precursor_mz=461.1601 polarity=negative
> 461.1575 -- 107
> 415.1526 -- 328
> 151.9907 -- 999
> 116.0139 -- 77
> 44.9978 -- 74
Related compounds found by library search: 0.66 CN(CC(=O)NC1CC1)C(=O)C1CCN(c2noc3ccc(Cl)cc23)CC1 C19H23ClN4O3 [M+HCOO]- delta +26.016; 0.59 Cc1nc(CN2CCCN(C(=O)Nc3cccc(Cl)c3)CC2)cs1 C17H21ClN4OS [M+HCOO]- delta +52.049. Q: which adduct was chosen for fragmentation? [M+HCOO]-. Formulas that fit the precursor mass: C18H25F5O5 (-0.8 ppm), C21H25ClN4O3 (+0.9 ppm), C11H25FN8O6S (+4.1 ppm); 80 CHNOPSFCl formulas within 5 ppm. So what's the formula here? C21H25ClN4O3. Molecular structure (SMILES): CC1(C)C(NC(=O)c2cnn(CCO)c2)C(C)(C)C1Oc1ccc(C#N)c(Cl)c1. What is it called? Androgen receptor antagonist 1. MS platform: Orbitrap ID-X. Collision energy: stepped or merged NCE 15/20/60.
